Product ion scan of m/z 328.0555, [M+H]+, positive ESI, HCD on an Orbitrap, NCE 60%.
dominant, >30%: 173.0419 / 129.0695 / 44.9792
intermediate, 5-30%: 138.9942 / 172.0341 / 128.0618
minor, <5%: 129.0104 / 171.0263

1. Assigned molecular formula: C18H14ClNOS
2. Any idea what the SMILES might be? O=C(NCc1ccccc1-c1ccsc1)c1cccc(Cl)c1
